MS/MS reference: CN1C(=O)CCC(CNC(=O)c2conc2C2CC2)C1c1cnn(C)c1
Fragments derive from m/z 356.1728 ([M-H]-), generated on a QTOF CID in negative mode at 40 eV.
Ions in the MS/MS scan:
1) [72.0460,11.4] <C3H6NO->
2) [81.0455,20.2] <C4H5N2->
3) [108.0454,18.1] <C6H6NO->
4) [132.0576,10.0] <C7H6N3->
5) [145.0773,9.6] <C9H9N2->
6) [172.0872,29.4] <C10H10N3->
7) [186.1041,11.0] <C11H12N3->
8) [188.1192,100.0] <C11H14N3->
Ion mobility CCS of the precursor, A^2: 188.4
